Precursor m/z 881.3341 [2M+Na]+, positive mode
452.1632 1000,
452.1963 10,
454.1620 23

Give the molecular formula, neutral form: C22H27N3O4S. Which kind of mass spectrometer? Bruker timsTOF Pro 2. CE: 40 eV. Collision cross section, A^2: 283.2.
